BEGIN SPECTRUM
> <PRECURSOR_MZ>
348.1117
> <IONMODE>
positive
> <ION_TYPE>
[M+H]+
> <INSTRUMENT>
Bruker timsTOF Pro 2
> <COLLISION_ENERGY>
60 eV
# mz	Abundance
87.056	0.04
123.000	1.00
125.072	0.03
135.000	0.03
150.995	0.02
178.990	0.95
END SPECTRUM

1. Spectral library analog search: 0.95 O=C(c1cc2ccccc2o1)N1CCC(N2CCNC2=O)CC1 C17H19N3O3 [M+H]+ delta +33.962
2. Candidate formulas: C10H18ClN9OS (+0.2 ppm), C17H18ClN3O3 (+2.2 ppm), C23H13N3O (-4.1 ppm), C11H20ClF2N3O5 (-4.4 ppm), C12H18ClF4N3O2 (+5.9 ppm); 83 CHNOPSFCl formulas within 10 ppm
3. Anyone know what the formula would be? C17H18ClN3O3
4. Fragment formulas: 178.990 C9H4ClO2+; 125.072 C6H9N2O+; 123.000 C7H4Cl+; 87.056 C3H7N2O+
5. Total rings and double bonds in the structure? 10
6. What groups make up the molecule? amide; urea; benzene ring; piperidine; furan; aryl chloride
7. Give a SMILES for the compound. O=C(c1oc2ccccc2c1Cl)N1CCC(N2CCNC2=O)CC1
